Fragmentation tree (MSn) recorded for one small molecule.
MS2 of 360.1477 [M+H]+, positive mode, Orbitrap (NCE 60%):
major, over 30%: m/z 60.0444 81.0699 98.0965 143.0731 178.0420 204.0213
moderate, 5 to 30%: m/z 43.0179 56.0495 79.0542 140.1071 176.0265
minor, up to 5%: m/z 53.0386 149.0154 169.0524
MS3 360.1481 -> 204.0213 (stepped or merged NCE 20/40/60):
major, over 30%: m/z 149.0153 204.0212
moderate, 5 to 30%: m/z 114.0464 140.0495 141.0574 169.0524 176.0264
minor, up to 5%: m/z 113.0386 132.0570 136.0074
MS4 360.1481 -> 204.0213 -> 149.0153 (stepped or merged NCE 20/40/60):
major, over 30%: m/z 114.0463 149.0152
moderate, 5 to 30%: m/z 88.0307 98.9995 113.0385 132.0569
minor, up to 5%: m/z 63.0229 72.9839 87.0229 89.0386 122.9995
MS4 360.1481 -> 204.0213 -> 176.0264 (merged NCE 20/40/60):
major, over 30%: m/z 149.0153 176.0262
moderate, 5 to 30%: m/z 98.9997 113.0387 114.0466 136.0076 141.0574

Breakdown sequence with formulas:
C19H23ClN3O2+ -(C8H16N2O)-> C11H7ClNO+ -(C2HNO)-> C9H6Cl+
C19H23ClN3O2+ -(C8H16N2O)-> C11H7ClNO+ -(CO)-> C10H7ClN+
Question: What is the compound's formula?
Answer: C19H22ClN3O2
Question: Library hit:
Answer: 4-(4-chlorophenyl)-N-(4-acetamidocyclohexyl)-1H-pyrrole-2-carboxamide
Question: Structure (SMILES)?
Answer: C1(NC(=O)c2cc(-c3ccc(Cl)cc3)c[nH]2)CCC(NC(C)=O)CC1
